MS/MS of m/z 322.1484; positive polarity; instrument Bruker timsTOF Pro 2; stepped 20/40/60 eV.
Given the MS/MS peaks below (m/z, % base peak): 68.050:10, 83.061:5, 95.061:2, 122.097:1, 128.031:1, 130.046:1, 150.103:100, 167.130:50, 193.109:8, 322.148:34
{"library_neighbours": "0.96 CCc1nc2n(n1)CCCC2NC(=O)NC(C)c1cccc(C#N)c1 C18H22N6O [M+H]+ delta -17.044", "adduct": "[M+H]+", "formula": "C15H17F2N5O", "groups": "urea, benzene ring, aryl fluoride", "smiles": "CCc1nc2n(n1)CCCC2NC(=O)Nc1cccc(F)c1F"}
